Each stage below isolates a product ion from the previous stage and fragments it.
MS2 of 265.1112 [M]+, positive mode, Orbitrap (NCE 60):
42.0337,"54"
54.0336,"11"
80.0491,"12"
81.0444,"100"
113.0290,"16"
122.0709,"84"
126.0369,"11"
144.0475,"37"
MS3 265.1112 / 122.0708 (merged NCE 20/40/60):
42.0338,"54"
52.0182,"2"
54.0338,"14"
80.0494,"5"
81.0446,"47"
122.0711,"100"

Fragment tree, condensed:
C12H17N4OS+, minus C6H9NOS gives C6H8N3+
Give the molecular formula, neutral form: C12H17N4OS+. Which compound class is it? Pyrimidines and pyrimidine derivatives. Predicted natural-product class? Alkaloids; Nicotinic acid alkaloids. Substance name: thiamine. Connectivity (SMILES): c1(N)nc(C)ncc1C[n+]1csc(CCO)c1C. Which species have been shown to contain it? Escherichia coli, Homo sapiens, Trigonella foenum-graecum, Saccharomyces cerevisiae and 1 more.
